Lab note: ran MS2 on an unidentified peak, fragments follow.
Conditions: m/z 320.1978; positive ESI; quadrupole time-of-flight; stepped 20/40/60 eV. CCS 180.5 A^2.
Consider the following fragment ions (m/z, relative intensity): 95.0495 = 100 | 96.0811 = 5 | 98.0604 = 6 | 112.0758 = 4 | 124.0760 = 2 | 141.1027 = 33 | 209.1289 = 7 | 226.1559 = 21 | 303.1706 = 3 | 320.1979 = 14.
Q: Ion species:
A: [M+H]+
Q: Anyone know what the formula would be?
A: C17H25N3O3
Q: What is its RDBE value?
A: 7
Q: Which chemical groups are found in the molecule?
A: amide; tertiary amine; piperidine; furan
Q: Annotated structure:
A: Cc1ccc(CN(C(=O)CN2CCC(C(N)=O)CC2)C2CC2)o1
